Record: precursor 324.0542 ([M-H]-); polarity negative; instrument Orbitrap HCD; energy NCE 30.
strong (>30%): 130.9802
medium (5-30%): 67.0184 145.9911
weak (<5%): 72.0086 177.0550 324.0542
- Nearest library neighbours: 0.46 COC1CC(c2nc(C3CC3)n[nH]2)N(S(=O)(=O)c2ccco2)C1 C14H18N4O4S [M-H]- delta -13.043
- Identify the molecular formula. C14H15NO6S
- Major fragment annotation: 145.9911 C4H4NO3S-; 130.9802 C4H3O3S-; 67.0184 C4H3O-
- Predicted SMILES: COc1cccc(CC(NS(=O)(=O)c2ccoc2)C(=O)O)c1
